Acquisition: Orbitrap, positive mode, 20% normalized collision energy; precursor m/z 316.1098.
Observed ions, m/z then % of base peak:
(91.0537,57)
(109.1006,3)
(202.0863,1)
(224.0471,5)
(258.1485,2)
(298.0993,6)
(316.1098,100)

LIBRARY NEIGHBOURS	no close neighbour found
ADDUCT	[M+H]+
FORMULA	C18H18ClNO2
FRAGMENTS	298.0993 C18H17ClNO+; 224.0471 C11H11ClNO2+; 91.0537 C7H7+
SMILES	c1ccc(CN2CC(C(=O)O)C(c3ccc(Cl)cc3)C2)cc1
